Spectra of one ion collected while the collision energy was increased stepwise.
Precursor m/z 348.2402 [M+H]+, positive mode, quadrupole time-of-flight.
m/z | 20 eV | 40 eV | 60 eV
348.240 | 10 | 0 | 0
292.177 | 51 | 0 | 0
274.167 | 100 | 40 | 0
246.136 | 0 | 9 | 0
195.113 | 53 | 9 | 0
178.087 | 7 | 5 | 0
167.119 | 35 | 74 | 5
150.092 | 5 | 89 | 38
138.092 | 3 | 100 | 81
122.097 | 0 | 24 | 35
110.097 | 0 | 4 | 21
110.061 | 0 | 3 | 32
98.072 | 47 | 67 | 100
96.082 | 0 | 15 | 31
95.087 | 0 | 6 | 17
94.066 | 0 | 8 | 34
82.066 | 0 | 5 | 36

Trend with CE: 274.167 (C14H20N5O+) dominant early, 98.072 (C4H8N3+) dominant late.
FORMULA: C18H29N5O2
SMILES: C1(NCC(=O)Nc2cc(C)nn2C(C)(C)C)CCC(=O)NC12CCC2
NAME: N-(1-tert-butyl-3-methyl-1H-pyrazol-5-yl)-2-({6-oxo-5-azaspiro[3.5]nonan-9-yl}amino)acetamide
